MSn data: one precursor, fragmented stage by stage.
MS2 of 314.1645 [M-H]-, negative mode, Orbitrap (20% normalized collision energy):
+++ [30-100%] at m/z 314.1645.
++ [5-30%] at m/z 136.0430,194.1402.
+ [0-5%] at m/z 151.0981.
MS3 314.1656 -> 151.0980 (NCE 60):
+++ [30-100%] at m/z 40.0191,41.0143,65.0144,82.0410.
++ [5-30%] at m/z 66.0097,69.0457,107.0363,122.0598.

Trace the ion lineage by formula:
C13H24N5O2S- -(C6H13NO2S)-> C7H11N4-
FORMULA	C13H25N5O2S
SMILES	CCCCS(=O)(=O)NCCNc1cc(NCC)nc(C)n1
